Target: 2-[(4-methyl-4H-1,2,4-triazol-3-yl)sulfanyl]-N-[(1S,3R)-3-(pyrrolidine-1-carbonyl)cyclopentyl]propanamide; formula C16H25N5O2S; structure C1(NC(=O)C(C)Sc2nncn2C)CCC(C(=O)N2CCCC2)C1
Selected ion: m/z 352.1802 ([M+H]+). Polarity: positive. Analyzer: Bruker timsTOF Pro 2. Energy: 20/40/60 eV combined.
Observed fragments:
# MAJOR (> 30 %)
170.0390,352.1808,142.0438
# MODERATE (5–30 %)
166.1233,98.0605,112.0762,138.0919,183.1499,166.0868,269.1323,209.1651,72.0812,172.0355
# MINOR (≤ 5 %)
84.0561,198.0588,193.1342,67.0546,110.0972
